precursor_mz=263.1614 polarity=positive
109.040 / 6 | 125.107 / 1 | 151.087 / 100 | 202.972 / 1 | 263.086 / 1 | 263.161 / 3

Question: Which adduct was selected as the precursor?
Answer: [M+H]+
Question: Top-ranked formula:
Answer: C12H18N6O
Question: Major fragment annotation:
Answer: 151.087 C8H11N2O+, 109.040 C5H5N2O+
Question: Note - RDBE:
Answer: 7
Question: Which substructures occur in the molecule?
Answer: amide; pyrazole
Question: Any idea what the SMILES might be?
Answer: Cc1c(C(=O)N(C)Cc2ncn[nH]2)cnn1C(C)C
Question: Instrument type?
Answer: Orbitrap ID-X
Question: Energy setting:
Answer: NCE 20%
